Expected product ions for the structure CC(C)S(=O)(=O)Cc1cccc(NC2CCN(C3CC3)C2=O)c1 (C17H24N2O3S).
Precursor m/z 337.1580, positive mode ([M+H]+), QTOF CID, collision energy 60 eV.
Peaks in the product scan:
91.0547 <40> [C7H7+]
106.0662 <20> [C7H8N+]
115.0552 <13> [C9H7+]
117.0579 <20> [C8H7N+]
118.0656 <18> [C8H8N+]
130.0672 <34>
131.0740 <17> [C9H9N+]
132.0818 <14> [C9H10N+]
133.0892 <17> [C9H11N+]
134.0968 <25> [C9H12N+]
143.0739 <35> [C10H9N+]
144.0815 <100> [C10H10N+]
